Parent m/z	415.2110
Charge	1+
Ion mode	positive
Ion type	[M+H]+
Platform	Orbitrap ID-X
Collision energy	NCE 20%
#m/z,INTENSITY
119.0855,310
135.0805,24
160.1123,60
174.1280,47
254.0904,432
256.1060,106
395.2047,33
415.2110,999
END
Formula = C23H25F3N4
Fragments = 395.2047 C23H25F2N4+, 256.1060 C12H13F3N3+, 254.0904 C12H11F3N3+, 174.1280 C12H16N+, 160.1123 C11H14N+, 119.0855 C9H11+
Smiles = FC(F)(F)c1c(CN2CCC(c3ccccc3)CC2)ccn2c(CC3CC3)nnc12
